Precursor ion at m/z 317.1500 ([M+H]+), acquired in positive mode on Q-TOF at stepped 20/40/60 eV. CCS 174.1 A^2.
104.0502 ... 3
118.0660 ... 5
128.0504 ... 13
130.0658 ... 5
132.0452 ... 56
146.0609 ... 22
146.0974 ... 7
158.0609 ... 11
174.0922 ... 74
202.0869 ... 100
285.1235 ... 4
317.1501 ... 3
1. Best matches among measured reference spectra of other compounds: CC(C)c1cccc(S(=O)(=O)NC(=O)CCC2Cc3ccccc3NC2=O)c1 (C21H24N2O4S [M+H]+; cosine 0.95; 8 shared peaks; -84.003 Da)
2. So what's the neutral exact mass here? 316.1423
3. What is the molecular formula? C17H20N2O4
4. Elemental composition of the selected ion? C17H21N2O4+
5. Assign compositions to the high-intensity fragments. 202.0869 C12H12NO2+, 174.0922 C11H12NO+, 158.0609 C10H8NO+, 146.0974 C10H12N+, 146.0609 C9H8NO+, 132.0452 C8H6NO+, 128.0504 C9H6N+, 118.0660 C8H8N+
6. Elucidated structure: COC(=O)C1(NC(=O)CCC2Cc3ccccc3NC2=O)CC1
7. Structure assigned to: methyl 1-[3-(2-oxo-1,2,3,4-tetrahydroquinolin-3-yl)propanamido]cyclopropane-1-carboxylate
